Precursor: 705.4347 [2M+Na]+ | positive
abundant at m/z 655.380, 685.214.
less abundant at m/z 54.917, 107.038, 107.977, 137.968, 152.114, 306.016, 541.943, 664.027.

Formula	C19H27N5O
Rdbe	9
Smiles	CC(c1nnnn1C1CCCCC1)N1CCOC(c2ccccc2)C1
Instrument	Bruker timsTOF Pro 2
Collision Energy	20 eV
Ccs	238.6
